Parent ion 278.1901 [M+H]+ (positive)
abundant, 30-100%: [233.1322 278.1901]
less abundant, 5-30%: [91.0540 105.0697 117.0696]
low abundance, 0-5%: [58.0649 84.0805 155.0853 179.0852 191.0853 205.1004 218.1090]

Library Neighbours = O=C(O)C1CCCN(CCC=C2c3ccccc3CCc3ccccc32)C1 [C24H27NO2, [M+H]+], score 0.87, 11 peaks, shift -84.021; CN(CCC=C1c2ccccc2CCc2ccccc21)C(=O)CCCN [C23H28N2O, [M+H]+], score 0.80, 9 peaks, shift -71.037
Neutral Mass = 277.1830
Candidate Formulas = C10H21F2N7 (+0.6 ppm), C20H23N (-0.8 ppm), C12H27N3O2S (+1.5 ppm), C17H24FNO (-4.9 ppm)
Formula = C20H23N
Class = Benzenoids / Dibenzocycloheptenes
Groups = tertiary amine, benzene ring
Name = amitriptyline
Smiles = CN(C)CCC=C1c2ccccc2CCc2ccccc21
Instrument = Orbitrap ID-X
Collision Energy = NCE 20%
